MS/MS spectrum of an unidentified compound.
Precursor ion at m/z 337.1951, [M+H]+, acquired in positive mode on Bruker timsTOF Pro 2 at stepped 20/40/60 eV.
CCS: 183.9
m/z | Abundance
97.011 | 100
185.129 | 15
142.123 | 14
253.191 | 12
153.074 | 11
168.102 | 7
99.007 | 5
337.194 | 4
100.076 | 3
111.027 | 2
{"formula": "C18H28N2O2S", "smiles": "CC(C)CC(NC(=O)N1CCOC(C)(C2CC2)C1)c1cccs1"}
